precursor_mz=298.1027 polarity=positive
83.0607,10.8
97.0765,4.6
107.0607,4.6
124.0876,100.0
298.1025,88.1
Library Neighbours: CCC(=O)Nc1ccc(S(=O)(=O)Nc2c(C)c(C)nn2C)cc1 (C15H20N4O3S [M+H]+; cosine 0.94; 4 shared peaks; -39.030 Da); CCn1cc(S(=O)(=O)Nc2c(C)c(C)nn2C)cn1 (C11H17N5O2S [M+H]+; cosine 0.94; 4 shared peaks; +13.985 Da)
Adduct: [M+H]+
Candidate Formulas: C10H17F2N3O3S (-1.5 ppm), C13H16FN3O2S (+2.3 ppm), C11H21FNO3PS (-3.2 ppm), C9H16FN3O7 (-6.1 ppm), C7H16ClF4N5O (-8.5 ppm); 34 CHNOPSFCl formulas within 10 ppm
Formula: C13H16FN3O2S
Smiles: Cc1ccc(S(=O)(=O)Nc2c(C)c(C)nn2C)cc1F
Instrument: Bruker timsTOF Pro 2
Collision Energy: 20/40/60 eV combined
Ccs: 164.5
